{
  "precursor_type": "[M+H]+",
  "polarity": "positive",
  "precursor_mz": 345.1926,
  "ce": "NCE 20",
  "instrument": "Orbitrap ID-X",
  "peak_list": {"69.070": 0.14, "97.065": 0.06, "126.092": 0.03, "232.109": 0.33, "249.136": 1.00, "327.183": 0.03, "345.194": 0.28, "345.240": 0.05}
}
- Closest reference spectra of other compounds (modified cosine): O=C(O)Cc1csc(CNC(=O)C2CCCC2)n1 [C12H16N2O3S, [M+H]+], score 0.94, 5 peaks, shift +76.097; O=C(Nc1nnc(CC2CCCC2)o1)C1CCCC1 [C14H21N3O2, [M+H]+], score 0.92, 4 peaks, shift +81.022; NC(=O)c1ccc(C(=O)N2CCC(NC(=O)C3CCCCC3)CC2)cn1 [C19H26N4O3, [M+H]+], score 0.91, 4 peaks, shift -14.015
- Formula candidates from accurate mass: C9H26FN8O3P (+1.1 ppm), C18H24N4O3 (+1.4 ppm), C15H25FN4O4 (-1.9 ppm), C10H28N6O5S (+3.3 ppm); 20 CHNOPSFCl formulas within 5 ppm
- Composition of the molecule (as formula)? C18H24N4O3
- Main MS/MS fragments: 249.136 C12H17N4O2+, 232.109 C12H14N3O2+, 97.065 C6H9O+, 69.070 C5H9+
- SMILES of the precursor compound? Cc1nc(-c2noc(C3CCC(NC(=O)C4CCCC4)CC3)n2)co1
